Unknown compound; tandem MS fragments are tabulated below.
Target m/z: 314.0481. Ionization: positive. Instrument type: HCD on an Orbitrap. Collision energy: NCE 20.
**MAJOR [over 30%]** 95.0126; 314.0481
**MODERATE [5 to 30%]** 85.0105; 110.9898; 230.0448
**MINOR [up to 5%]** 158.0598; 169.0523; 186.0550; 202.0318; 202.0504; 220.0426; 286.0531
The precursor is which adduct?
[M+H]+
What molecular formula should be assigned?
C16H11NO4S
Q: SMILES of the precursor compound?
O=C(Oc1cccc(NC(=O)c2cccs2)c1)c1ccco1
